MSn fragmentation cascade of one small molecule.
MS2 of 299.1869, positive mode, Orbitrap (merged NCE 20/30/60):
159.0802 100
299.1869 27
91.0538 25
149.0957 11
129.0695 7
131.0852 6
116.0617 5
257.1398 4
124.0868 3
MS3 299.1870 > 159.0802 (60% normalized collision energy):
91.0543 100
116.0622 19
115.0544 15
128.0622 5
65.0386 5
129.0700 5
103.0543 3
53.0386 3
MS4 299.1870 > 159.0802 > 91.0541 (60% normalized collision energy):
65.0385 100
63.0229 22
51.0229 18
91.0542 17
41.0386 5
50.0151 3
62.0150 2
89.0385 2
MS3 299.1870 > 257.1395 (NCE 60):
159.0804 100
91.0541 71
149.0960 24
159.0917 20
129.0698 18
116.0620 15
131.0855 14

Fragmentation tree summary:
C17H23N4O+ -(C6H12N4)-> C11H11O+ -(C4H4O)-> C7H7+
C17H23N4O+ -(C3H6)-> C14H17N4O+
adduct	[M+H]+
formula	C17H22N4O
smiles	CC(C)n1cnnc1CNC(=O)c1ccc2c(c1)CCCC2
